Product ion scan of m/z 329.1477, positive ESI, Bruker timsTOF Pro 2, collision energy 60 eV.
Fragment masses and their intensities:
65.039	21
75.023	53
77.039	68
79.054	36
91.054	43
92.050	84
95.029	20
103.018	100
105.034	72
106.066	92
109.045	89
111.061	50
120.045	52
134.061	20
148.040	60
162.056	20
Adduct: [M+H]+
Formula: C16H19F3N2O2
Smiles: CNC(=O)c1cccc(C(=O)NC2(C(F)(F)F)CCCCC2)c1
